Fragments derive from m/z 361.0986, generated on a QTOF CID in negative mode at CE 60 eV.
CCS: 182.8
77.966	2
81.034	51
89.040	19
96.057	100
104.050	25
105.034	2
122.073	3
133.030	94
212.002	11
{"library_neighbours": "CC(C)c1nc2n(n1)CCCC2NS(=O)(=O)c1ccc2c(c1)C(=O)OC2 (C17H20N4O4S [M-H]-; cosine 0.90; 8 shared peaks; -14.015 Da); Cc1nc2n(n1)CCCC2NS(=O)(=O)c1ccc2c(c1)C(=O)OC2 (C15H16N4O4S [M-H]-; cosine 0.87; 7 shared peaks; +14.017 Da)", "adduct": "[M-H]-", "neutral_mass": "362.1049", "candidate_formulas": "C15H23ClN2O4S (-2.3 ppm), C16H18N4O4S (+2.8 ppm), C13H22ClF3N2O2S (+4.5 ppm); 117 CHNOPSFCl formulas within 10 ppm", "formula": "C16H18N4O4S", "smiles": "CCc1nc2n(n1)CCCC2NS(=O)(=O)c1ccc2c(c1)C(=O)OC2", "name": "N-{2-ethyl-5H,6H,7H,8H-[1,2,4]triazolo[1,5-a]pyridin-8-yl}-3-oxo-1,3-dihydro-2-benzofuran-5-sulfonamide"}
